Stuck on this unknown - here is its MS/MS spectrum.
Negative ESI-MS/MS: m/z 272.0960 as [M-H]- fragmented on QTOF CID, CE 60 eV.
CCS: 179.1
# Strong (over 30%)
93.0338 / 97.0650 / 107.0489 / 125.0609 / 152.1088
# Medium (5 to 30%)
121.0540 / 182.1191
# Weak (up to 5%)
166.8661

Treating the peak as [M-H]- leaves a neutral of 272.0960 + 1.0073 = 273.1033 Da.
25 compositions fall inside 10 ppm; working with C12H19NO4S (-0.7 ppm; RDBE 4).
Interpretation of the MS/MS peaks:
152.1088 C9H14NO-, loss of C3H4O3S
125.0609 C7H9O2-, loss of C5H9NO2S
107.0489 C7H7O-, loss of C5H11NO3S
97.0650 C6H9O-, loss of C6H9NO3S
93.0338 C6H5O-, loss of C6H13NO3S
We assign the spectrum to 3-[3-(oxolan-2-yl)propanamido]thiolane-3-carboxylic acid, formula C12H19NO4S, SMILES C1CCOC1CCC(=O)NC1(C(=O)O)CCSC1.
This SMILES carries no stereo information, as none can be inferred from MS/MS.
